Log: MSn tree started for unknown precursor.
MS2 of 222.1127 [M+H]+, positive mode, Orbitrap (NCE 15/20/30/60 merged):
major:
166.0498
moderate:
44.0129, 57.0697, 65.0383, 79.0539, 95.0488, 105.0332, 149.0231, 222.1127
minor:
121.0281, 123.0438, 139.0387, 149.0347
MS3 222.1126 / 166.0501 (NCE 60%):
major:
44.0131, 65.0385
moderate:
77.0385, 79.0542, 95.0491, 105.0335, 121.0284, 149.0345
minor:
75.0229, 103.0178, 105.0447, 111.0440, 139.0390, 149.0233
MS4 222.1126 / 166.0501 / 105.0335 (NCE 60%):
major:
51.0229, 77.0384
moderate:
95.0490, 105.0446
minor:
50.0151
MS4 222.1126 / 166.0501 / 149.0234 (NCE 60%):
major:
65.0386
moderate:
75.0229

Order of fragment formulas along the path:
C12H16NO3+, minus C4H8 gives C8H8NO3+, minus CH3NO2 gives C7H5O+
C12H16NO3+, minus C4H8 gives C8H8NO3+, minus H3N gives C8H5O3+
Proposed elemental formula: C12H15NO3. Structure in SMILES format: CC(C)(C)NC(=O)c1ccc(C(=O)O)cc1.
